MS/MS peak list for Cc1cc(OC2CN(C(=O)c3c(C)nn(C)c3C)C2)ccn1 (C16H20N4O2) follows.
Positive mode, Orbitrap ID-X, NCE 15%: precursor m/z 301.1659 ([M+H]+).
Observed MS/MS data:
strong (>30%): 137.0707 [C7H9N2O+] 192.1131 [C10H14N3O+] 246.1239 301.1663 [C16H21N4O2+]
